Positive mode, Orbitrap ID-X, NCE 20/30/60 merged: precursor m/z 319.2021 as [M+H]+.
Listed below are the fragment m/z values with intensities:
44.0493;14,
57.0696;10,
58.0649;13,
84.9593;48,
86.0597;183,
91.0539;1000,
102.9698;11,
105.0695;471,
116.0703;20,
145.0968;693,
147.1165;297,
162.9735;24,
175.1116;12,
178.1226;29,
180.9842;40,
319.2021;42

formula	C18H26N2O3
smiles	CNC(=O)C1CN(C(=O)C(Cc2ccccc2)C(C)C)CCO1
